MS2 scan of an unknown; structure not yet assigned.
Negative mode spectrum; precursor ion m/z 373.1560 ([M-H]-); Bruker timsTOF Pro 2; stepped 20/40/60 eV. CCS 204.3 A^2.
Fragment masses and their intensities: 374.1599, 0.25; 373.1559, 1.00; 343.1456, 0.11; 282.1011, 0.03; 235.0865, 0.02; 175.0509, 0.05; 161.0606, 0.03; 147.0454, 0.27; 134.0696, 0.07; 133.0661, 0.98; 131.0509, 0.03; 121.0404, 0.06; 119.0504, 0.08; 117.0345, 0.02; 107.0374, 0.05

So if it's [M-H]-, the molecule itself is 373.1560 + 1.0073 = 374.1633 Da.
Mass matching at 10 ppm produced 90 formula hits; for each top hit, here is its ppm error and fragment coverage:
C23H22N2O3 +0.6 ppm, 88%
C13H20F2N8O3 +1.7 ppm, 88%
C15H26N4O5S +2.4 ppm, 88%
C20H23FN2O4 -2.4 ppm, 88%
Result: C23H22N2O3 (+0.6 ppm, RDBE 14). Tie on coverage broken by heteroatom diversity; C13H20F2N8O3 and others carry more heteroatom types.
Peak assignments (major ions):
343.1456 C22H19N2O2-, loss of formaldehyde (CH2O)
175.0509 C9H7N2O2-, loss of C14H14O
147.0454 C9H7O2-, loss of C14H14N2O
133.0661 C9H9O-, loss of C14H12N2O2
121.0404 C6H5N2O-, loss of C17H16O2
119.0504 C8H7O-, loss of C15H14N2O2
107.0374 C6H5NO-, loss of C17H16NO2
Fragment-to-structure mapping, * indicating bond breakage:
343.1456 *c1ccccc1CC(*)C(=O)NCc1ccnc(OCc2ccccc2)c1
133.0661 *C1COc2ccccc2C1
121.0404 *NCc1ccnc(O*)c1
119.0504 *COc1ccccc1C*
Spectrum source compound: O=C(NCc1ccnc(OCc2ccccc2)c1)C1COc2ccccc2C1, C23H22N2O3.
FYI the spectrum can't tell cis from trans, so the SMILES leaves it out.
